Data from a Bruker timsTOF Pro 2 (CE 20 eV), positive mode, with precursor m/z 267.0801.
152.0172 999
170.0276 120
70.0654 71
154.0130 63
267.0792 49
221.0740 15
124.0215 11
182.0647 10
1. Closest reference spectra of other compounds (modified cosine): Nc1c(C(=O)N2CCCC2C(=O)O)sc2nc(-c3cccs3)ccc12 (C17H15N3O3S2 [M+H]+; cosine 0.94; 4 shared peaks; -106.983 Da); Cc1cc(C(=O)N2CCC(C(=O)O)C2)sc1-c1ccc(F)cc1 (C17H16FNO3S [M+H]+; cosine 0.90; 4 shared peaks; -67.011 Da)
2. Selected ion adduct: [M+H]+
3. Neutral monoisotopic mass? 266.0725
4. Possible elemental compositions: C12H14N2O3S (+1.2 ppm), C20H10O (-1.3 ppm), C11H16ClFO4 (+2.7 ppm), C9H12F2N2O5 (+5.2 ppm); 31 CHNOPSFCl formulas within 10 ppm
5. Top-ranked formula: C12H14N2O3S
6. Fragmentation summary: 152.0172 C7H6NOS+, 70.0654 C4H8N+
7. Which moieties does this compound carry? carboxylic acid, amide, thiazole
8. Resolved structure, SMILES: O=C(O)CN(C(=O)c1csc(C2CC2)n1)C1CC1
